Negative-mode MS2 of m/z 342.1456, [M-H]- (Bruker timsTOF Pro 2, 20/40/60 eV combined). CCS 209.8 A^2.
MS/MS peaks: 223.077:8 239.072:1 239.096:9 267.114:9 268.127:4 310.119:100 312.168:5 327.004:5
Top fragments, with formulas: 310.119 C17H16N3O3-; 267.114 C16H15N2O2-; 239.096 C15H13NO2-
Which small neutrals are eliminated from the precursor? CH4O (methanol) to 310.119
Chemical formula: C18H21N3O4
Anyone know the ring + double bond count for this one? 10
What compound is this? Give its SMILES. c1(-c2cccc(NC(=O)C3(NC(=O)OC)CCCC3)c2)ncc(C)o1
